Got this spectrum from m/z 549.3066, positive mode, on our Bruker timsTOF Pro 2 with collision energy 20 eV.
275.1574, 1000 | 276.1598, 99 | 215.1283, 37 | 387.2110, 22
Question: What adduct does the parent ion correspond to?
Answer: [2M+H]+
Question: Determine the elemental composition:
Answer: C13H20F2N2O2
Question: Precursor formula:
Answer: C26H41F4N4O4+
Question: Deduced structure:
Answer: O=C(N1CCCC(F)(F)C1)C12CNCC1CCOC2
